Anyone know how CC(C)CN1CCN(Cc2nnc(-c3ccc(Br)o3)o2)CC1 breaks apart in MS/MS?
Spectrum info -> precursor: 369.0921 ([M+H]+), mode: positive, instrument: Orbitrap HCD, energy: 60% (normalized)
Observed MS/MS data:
42.0337 (55, C2H4N+), 56.0493 (158, C3H6N+), 57.0697 (102, C4H9+), 58.0649 (37, C3H8N+), 70.0649 (999, C4H8N+), 98.0836 (189, C5H10N2+), 112.1119 (661, C7H14N+), 155.1543 (464, C9H19N2+)
